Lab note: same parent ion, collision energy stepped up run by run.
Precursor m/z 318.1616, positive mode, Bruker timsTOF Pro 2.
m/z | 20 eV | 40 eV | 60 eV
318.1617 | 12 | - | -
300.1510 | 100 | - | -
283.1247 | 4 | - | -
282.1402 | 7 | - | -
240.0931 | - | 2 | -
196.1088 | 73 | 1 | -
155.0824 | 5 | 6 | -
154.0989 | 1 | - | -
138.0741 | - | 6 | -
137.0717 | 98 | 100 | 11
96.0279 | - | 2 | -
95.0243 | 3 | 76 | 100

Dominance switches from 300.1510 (C17H19FN3O+) to 95.0243 (C4H3N2O+) across the collision energy range.
Adduct	[M+H]+
Formula	C17H20FN3O2
Name	5-(4-fluorophenyl)-1-[1-(propan-2-yl)-1H-imidazole-4-carbonyl]pyrrolidin-3-ol
Smiles	CC(C)n1cnc(C(=O)N2CC(O)CC2c2ccc(F)cc2)c1
